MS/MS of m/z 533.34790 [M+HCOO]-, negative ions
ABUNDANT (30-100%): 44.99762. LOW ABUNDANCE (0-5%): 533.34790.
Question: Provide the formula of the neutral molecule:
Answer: C30H48O5
Question: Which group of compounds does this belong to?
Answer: Prenol lipids / Triterpenoids
Question: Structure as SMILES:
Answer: CC1CC(C(O)C(C)(C)O)OC2CC3(C)C(=C12)CC(O)C1C2(C)CCC(=O)C(C)(C)C2CCC13C
Question: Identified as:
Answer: alisol F
Question: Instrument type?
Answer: Orbitrap ID-X
Question: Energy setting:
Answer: NCE 20%
